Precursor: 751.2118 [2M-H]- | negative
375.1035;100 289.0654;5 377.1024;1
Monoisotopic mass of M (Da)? 376.1093
Formula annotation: C18H20N2O5S
Annotated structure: C(NC(=O)c1cccc(S(=O)(=O)Nc2cccc(C)c2)c1)C(C)C(=O)O
Which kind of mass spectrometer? Bruker timsTOF Pro 2
Collision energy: 40 eV
CCS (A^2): 256.4
